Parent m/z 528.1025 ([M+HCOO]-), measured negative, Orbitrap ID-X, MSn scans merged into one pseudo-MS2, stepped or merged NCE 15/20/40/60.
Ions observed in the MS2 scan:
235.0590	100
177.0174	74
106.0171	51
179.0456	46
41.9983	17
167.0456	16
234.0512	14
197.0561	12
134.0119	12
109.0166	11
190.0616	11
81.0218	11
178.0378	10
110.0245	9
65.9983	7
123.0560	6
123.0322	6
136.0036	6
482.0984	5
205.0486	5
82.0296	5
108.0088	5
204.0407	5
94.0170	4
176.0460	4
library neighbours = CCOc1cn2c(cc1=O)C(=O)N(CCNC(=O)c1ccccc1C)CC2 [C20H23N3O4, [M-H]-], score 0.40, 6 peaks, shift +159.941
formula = C24H19F2N3O4S
fragments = 190.0616 C9H8N3O2-, 134.0119 C6H2N2O2-, 109.0166 C5H3NO2-, 106.0171 C5H2N2O-, 41.9983 CNO-
groups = lactam; thioether; benzene ring; pyridine; morpholine; aryl fluoride
smiles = O=C1c2c(O)c(=O)ccn2N(C2c3ccccc3SCc3c2ccc(F)c3F)C2COCCN12
name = Baloxavir
